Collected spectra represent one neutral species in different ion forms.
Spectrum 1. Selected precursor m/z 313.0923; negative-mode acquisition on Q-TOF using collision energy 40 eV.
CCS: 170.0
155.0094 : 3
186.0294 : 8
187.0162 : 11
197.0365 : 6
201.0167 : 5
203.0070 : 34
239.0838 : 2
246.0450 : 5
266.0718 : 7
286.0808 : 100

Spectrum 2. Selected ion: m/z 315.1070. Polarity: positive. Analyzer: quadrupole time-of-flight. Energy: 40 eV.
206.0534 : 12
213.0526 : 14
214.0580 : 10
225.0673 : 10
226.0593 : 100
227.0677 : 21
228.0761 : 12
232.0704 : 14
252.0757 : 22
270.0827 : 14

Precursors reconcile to 314.0996 from 313.0923 as [M-H]-; 314.0997 from 315.1070 as [M+H]+.
What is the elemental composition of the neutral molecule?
C13H13F3N4O2
Fragment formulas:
from the [M-H]- precursor, 286.0808 C12H11F3N3O2-, 186.0294 C7H3F3N3-
SMILES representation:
FC(F)(F)c1ccc(C#N)c(N2CCOC(C)C2C(N)=O)n1
